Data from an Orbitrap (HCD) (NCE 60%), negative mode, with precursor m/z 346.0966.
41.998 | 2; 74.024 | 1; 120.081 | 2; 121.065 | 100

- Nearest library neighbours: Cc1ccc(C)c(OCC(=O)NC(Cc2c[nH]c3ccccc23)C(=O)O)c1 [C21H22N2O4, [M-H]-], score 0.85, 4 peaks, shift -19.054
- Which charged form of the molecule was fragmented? [M-H]-
- Which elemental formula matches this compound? C17H18ClN3O3
- Elucidated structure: Cc1cccc(OCC(=O)NNC(=O)Nc2cccc(Cl)c2)c1C
